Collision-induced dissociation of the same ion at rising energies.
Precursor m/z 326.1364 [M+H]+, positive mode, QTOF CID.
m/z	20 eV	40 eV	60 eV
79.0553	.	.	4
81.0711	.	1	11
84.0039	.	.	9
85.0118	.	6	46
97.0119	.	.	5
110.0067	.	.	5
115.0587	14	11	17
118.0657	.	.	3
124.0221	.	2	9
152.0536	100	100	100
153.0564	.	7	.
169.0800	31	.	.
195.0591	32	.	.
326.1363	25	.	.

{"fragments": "195.0591 C9H11N2OS+; 169.0800 C8H13N2S+; 152.0536 C8H10NS+; 115.0587 C6H11S+; 85.0118 C4H5S+; 81.0711 C6H9+", "formula": "C15H23N3OS2", "smiles": "CC(NC(=O)NCC1(C)CCCS1)c1csc(C2CC2)n1"}
